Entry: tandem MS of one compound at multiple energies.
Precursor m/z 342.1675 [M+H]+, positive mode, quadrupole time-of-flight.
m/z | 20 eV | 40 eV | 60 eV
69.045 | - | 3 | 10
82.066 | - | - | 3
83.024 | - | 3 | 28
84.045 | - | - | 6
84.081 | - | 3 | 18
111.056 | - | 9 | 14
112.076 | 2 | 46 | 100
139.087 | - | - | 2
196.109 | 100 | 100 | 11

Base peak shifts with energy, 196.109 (C9H14N3O2+) first, then 112.076 (C6H10NO+) at the top of the ramp.
FORMULA: C16H19N7O2
SMILES: Cc1noc(C2CN(Cc3nnnn3-c3ccccc3)CC(C)O2)n1
